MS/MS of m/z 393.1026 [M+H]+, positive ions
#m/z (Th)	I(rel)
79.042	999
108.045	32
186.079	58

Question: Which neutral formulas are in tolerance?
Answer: C22H17ClF4 (-0.4 ppm), C20H16N4O3S (+2.6 ppm), C15H14F2N8OS (-6.7 ppm); 187 CHNOPSFCl formulas within 10 ppm
Question: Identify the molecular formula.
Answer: C20H16N4O3S
Question: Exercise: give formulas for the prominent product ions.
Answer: 186.079 C11H10N2O+, 108.045 C6H6NO+, 79.042 C5H5N+
Question: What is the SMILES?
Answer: O=S(=O)(Nc1ccc(Oc2ccncc2)cc1)c1cnn(-c2ccccc2)c1
Question: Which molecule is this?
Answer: 1-phenyl-N-[4-(pyridin-4-yloxy)phenyl]-1H-pyrazole-4-sulfonamide
Question: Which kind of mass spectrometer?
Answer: Bruker timsTOF Pro 2
Question: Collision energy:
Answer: 60 eV
Question: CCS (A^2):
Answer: 199.5
